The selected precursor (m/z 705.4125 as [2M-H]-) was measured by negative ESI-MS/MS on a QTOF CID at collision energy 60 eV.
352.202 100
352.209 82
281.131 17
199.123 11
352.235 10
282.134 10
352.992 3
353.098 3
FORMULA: C21H27N3O2
FRAGMENTS: 352.202 C21H26N3O2-, 281.131 C17H17N2O2-, 199.123 C13H15N2-
GROUPS: amide; lactam; benzene ring; pyridine
SMILES: Cc1nc2ccccc2c(NC(=O)C2CC(=O)N(C(C)C)C2)c1C(C)C
